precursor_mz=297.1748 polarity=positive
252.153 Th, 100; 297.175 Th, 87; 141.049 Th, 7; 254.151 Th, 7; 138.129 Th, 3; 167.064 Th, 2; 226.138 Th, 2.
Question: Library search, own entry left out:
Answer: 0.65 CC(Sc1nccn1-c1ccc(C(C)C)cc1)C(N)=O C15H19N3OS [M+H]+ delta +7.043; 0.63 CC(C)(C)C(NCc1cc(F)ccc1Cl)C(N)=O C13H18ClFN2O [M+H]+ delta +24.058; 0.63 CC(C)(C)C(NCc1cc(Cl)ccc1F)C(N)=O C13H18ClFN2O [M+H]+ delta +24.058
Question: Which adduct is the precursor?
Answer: [M+H]+
Question: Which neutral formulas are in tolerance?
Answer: C14H24N4OS (+1.5 ppm), C11H25FN4O2S (-2.4 ppm), C15H25N2O2P (+7.3 ppm); 18 CHNOPSFCl formulas within 10 ppm
Question: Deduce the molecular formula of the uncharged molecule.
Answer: C14H24N4OS
Question: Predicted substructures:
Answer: amide, tertiary amine, piperazine, thiazole
Question: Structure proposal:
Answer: CCCCC(C(N)=O)N1CCN(c2nc(C)cs2)CC1
Question: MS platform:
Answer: Bruker timsTOF Pro 2
Question: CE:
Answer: 20 eV
Question: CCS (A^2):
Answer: 172.1
